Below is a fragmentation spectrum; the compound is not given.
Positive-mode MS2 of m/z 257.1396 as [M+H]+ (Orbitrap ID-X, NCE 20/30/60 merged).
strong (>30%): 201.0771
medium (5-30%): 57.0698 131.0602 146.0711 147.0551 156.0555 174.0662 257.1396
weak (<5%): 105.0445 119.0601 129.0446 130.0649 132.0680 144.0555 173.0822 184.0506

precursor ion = C14H17N4O+
formula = C14H16N4O
rdbe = 9
smiles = CC(C)(C)n1cc(-c2cccc3[nH]c(=O)[nH]c23)cn1
name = 4-(1-tert-butyl-1H-pyrazol-4-yl)-2,3-dihydro-1H-1,3-benzodiazol-2-one
